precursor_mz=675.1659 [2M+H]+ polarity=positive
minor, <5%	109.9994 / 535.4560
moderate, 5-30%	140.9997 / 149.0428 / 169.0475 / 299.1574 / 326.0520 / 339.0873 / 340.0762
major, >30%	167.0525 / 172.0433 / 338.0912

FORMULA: C16H19NO3S2
SMILES: CC(c1ccc(S(C)=O)cc1)N(C)Cc1csc(C(=O)O)c1
INSTRUMENT: Bruker timsTOF Pro 2
COLLISION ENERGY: 40 eV
CCS: 229.7
